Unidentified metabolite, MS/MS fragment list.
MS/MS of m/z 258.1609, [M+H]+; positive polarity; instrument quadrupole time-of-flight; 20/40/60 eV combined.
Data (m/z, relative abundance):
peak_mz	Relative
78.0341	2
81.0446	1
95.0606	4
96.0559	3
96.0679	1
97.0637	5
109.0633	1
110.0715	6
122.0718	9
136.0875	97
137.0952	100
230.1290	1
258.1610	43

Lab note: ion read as [M+H]+, so M = 258.1609 - 1.0073 = 257.1536 Da.
My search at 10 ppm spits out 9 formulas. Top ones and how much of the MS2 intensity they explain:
C12H20FN3O2 -1.3 ppm, 100%
C15H19N3O +3.2 ppm, 100%
C13H24NO2P -3.3 ppm, 99%
C8H16FN9 +9.2 ppm, 100%
C12H23N3OS -10.0 ppm, 99%
Peak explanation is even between C15H19N3O and C8H16FN9. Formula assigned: C15H19N3O (+3.2 ppm, RDBE 8).
Going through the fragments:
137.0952 C9H13O+, loss of C6H7N3
136.0875 C7H10N3+, loss of C8H10O
122.0718 C6H8N3+, loss of C9H12O
110.0715 C5H8N3+, loss of C10H12O
96.0559 C4H6N3+, loss of C11H14O
Matched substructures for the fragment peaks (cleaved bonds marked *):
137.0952 *COc1ccccc1CC
136.0875 *Cc1nnc2n1CCCC2
122.0718 *c1nnc2n1CCCC2
Annotation: CCc1ccccc1OCc1nnc2n1CCCC2, C15H19N3O
